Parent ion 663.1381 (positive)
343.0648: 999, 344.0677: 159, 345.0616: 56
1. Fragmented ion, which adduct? [2M+Na]+
2. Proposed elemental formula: C16H17ClN2OS
3. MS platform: Bruker timsTOF Pro 2
4. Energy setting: 20 eV
5. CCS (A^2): 244.2
